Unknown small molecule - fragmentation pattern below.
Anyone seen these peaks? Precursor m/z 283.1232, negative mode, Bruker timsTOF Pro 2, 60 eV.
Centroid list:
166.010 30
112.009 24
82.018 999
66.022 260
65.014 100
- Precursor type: [M-H]-
- Neutral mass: 284.1307
- Precursor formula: C12H19N4O2S-
- Assign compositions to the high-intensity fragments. 66.022 C3H2N2-; 65.014 C3HN2-
- Assignment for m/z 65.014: C3HN2-
- what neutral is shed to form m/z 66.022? C9H17N2O2S
- So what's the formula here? C12H20N4O2S
- Sum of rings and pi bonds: 5
- What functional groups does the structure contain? tertiary amine, sulfonamide, pyrrolidine, imidazole
- Inferred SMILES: c1(S(=O)(=O)N2CCCC2CN2CCCC2)ncc[nH]1
- Compound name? 2-({2-[(pyrrolidin-1-yl)methyl]pyrrolidin-1-yl}sulfonyl)-1H-imidazole
